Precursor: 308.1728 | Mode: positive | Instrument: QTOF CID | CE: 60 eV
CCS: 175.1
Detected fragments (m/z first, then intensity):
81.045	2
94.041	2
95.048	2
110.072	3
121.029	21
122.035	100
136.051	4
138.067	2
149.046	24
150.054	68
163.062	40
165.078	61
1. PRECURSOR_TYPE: [M+H]+
2. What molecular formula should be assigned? C14H21N5O3
3. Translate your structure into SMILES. c1nc(N(C)C)ncc1NC(=O)N1CC(C)CC(C(=O)O)C1
